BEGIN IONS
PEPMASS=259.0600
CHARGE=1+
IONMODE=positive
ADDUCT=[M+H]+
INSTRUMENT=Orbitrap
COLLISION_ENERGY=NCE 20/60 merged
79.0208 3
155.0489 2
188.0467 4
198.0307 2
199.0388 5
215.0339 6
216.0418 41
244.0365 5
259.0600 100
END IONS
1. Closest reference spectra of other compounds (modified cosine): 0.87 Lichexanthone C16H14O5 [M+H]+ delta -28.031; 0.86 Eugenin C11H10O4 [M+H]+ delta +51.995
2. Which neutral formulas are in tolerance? C14H10O5 (-0.4 ppm), C8H11N4O4P (+3.6 ppm), C15H14S2 (-3.8 ppm); 19 CHNOPSFCl formulas within 5 ppm
3. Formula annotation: C14H10O5
4. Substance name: Gentisin
5. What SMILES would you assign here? COc1cc(O)c2c(=O)c3cc(O)ccc3oc2c1
6. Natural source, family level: Gentianaceae
